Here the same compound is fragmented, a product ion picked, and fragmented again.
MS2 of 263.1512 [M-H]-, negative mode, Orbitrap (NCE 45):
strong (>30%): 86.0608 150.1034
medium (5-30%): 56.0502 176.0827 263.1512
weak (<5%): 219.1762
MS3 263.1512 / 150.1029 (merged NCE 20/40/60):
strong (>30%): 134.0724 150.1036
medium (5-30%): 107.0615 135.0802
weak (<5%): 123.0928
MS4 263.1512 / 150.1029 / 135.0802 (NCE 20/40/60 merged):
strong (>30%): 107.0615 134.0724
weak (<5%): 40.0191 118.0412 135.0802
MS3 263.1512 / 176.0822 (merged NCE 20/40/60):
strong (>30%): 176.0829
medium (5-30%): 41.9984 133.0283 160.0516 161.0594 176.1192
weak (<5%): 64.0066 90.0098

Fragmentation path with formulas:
C13H19N4O2-, minus C5H7NO2 gives C8H12N3-, minus CH3 gives C7H9N3-
C13H19N4O2-, minus C4H9NO gives C9H10N3O-
Give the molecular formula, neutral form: C13H20N4O2
What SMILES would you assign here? CC(C)(C)c1ncc(NC(=O)N2CCOCC2)cn1
Name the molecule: N-(2-tert-butylpyrimidin-5-yl)morpholine-4-carboxamide
